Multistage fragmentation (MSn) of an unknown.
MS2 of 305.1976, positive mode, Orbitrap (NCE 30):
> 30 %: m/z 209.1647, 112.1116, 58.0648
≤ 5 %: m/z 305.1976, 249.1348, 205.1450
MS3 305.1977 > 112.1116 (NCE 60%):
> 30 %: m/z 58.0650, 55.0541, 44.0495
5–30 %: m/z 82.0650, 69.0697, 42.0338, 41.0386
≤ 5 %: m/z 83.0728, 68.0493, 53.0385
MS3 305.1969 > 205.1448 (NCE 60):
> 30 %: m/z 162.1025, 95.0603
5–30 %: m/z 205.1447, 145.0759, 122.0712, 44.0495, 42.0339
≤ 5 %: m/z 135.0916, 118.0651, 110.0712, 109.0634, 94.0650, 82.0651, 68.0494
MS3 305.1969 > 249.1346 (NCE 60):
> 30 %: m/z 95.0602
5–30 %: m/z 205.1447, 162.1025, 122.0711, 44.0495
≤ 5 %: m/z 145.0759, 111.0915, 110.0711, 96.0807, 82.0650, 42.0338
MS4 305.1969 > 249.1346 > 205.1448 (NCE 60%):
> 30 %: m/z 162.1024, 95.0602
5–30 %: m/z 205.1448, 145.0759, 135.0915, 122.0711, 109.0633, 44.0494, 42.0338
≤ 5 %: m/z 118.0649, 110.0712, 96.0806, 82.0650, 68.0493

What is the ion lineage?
C16H25N4O2+ -(C9H11N3O2)-> C7H14N+
C16H25N4O2+ -(C5H8O2)-> C11H17N4+
C16H25N4O2+ -(C4H8)-> C12H17N4O2+ -(CO2)-> C11H17N4+
- How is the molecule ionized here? [M+H]+
- Predicted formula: C16H24N4O2
- Structure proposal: CN1CC(CN2CCCC(COc3ncccn3)C2)CC1=O
